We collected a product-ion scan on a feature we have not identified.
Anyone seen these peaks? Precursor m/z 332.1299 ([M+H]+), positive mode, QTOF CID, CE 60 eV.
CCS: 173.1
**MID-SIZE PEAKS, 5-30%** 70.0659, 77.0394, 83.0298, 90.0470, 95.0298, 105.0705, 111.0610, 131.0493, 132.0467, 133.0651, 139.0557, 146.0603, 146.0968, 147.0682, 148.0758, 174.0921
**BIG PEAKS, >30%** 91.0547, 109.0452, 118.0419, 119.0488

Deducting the [M+H]+ adduct from the precursor gives 332.1299 - 1.0073 = 331.1226 Da.
Taking C18H18FNO4 from the 58 candidates at 10 ppm (+1.9 ppm error, RDBE 10).
Breaking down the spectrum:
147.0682 C9H9NO+, loss of C9H10FO3
131.0493 C9H7O+, loss of C9H12FNO3
119.0488 C8H7O+, loss of C10H12FNO3
118.0419 C8H6O+, loss of C10H13FNO3
109.0452 C7H6F+, loss of C11H13NO4; fluorobenzyl
95.0298 C6H4F+, loss of C12H15NO4
91.0547 C7H7+, loss of C11H12FNO4; benzyl/tropylium
Portions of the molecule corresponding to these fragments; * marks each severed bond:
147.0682 *C1c2ccccc2OCCN1*
95.0298 *c1ccccc1F
The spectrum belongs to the C18H18FNO4 compound O=C(O)C1c2ccccc2OCCN1CCOc1ccccc1F.
